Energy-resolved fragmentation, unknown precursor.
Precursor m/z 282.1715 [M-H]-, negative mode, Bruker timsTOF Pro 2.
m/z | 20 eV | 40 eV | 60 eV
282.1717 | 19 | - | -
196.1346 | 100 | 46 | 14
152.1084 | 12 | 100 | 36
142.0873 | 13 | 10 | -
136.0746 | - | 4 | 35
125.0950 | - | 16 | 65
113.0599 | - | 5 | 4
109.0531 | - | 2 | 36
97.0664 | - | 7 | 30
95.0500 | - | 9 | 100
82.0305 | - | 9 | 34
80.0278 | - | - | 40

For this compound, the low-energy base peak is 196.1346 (C11H18NO2-) and the high-energy base peak is 95.0500 (C6H7O-).
Formula: C15H25NO4
Smiles: O=C(O)C(C)CN(C(=O)C1C(C)OC(C)C1C)C1CC1
Name: 3-[N-cyclopropyl-1-(2,4,5-trimethyloxolan-3-yl)formamido]-2-methylpropanoic acid
